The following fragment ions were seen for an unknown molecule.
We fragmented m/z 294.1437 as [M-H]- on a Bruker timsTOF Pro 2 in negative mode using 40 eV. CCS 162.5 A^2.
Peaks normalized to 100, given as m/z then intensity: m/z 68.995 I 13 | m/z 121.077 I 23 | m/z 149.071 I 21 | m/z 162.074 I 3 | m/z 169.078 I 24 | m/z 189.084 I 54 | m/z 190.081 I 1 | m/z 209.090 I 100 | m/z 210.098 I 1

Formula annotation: C12H20F3N3O2. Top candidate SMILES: CC(C)NC(=O)N1CCCC(C(=O)NCC(F)(F)F)C1. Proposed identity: N1-(propan-2-yl)-N3-(2,2,2-trifluoroethyl)piperidine-1,3-dicarboxamide.
